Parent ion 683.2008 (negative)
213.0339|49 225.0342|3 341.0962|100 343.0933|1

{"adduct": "[2M-H]-", "formula": "C18H18N2O3S", "fragments": "341.0962 C18H17N2O3S-, 213.0339 C8H9N2O3S-", "smiles": "Cc1ccc(S(N)(=O)=O)c(C(=O)NC2C3Cc4ccccc4C32)c1", "instrument": "Bruker timsTOF Pro 2", "collision_energy": "40 eV", "ccs": "260.3"}
